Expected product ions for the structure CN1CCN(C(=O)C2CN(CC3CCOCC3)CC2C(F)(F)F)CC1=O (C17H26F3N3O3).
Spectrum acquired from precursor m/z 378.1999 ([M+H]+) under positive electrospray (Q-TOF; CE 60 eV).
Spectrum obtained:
138.053	100 C5H7F3N+
99.081	95 C6H11O+
79.055	79
81.071	74 C6H9+
137.021	65 C5H4F3O+
97.065	64 C6H9O+
115.087	63 C5H11N2O+
152.069	55 C6H9F3N+
69.071	48 C5H9+
194.080	45 C8H11F3NO+
166.048	43 C6H7F3NO+
150.053	42 C6H7F3N+
CCS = 188.7
